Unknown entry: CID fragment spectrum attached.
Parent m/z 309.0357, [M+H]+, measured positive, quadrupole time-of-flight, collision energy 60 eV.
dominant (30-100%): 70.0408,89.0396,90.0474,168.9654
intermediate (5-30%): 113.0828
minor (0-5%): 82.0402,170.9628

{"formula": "C12H13BrN4O", "smiles": "C(=O)(Cc1cccc(Br)c1)N(C)Cc1nnc[nH]1", "name": "2-(3-bromophenyl)-N-methyl-N-[(4H-1,2,4-triazol-3-yl)methyl]acetamide"}
